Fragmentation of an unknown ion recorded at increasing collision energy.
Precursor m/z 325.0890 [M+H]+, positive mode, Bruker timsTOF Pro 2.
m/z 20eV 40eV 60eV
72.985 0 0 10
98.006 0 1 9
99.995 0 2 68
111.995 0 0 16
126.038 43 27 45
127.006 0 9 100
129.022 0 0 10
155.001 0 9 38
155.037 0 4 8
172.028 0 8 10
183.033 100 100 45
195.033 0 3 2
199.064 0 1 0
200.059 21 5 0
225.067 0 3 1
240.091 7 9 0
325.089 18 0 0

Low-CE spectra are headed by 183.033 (C8H8ClN2O+); high-CE spectra are headed by 127.006 (C5H4ClN2+).
- Formula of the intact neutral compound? C14H17ClN4OS
- Any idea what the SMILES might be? CCNc1ncc(C(=O)NC(C)(C)c2nccs2)cc1Cl
